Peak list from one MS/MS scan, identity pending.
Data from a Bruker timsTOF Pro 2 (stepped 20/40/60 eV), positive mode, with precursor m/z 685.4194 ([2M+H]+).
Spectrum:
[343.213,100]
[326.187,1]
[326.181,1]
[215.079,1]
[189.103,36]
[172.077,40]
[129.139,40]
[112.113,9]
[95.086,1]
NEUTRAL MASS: 342.2056
PRECURSOR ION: C38H53N8O4+
FRAGMENTS: 343.213 C19H27N4O2+; 189.103 C11H13N2O+; 172.077 C11H10NO+; 129.139 C7H17N2+; 112.113 C7H14N+
FORMULA: C19H26N4O2
GROUPS: primary amine, urea, benzene ring, pyridine
SMILES: O=c1c(CNC(=O)NC(CN)C2CCCC2)cc2ccccc2n1C
